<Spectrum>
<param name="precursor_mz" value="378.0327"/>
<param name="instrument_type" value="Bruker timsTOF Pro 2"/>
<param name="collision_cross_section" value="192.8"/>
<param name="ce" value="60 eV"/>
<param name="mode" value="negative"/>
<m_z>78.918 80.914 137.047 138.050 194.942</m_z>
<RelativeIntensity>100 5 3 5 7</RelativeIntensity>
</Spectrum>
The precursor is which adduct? [M-H]-
Neutral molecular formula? C17H18BrNO4
Major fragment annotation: 194.942 C8H4BrO-; 137.047 C7H7NO2-; 78.918 Br-
Resolved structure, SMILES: O=C(O)CCC1CCCN(C(=O)c2cc3cccc(Br)c3o2)C1
